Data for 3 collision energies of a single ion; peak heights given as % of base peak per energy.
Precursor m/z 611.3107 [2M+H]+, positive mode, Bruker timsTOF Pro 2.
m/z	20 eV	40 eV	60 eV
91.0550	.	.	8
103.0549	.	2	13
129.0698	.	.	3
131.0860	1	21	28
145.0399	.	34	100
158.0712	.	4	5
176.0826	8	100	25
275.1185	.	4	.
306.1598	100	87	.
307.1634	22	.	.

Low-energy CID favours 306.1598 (C19H20N3O+), whereas high-energy CID favours 145.0399 (C8H5N2O+).
- Annotate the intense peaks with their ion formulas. 306.1598 C19H20N3O+; 176.0826 C9H10N3O+; 145.0399 C8H5N2O+; 131.0860 C10H11+; 103.0549 C8H7+
- What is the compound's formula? C19H19N3O
- Enter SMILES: CN(CC1(c2ccccc2)CC1)C(=O)c1cccc2cn[nH]c12
